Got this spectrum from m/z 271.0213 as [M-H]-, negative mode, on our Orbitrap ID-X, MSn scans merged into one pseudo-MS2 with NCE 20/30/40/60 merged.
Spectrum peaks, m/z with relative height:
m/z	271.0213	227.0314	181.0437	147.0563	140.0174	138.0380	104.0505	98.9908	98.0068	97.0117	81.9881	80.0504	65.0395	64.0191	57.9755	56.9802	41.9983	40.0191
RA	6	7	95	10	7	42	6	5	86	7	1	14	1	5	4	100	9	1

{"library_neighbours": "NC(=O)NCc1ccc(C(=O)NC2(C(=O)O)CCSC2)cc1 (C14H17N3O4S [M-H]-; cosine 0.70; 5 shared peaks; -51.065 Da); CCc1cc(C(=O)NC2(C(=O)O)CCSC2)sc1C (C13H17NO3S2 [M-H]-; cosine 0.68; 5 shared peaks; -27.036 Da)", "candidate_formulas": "C9H14ClFO4S (+0.1 ppm), C13H8F4S (+1.1 ppm), C10H12N2O3S2 (-1.3 ppm), C9H8N2O8 (+1.9 ppm), C8H13ClO8 (-4.8 ppm); 26 CHNOPSFCl formulas within 5 ppm", "formula": "C10H12N2O3S2", "smiles": "c1(C)nc(C(=O)NC2(C(=O)O)CCSC2)cs1"}
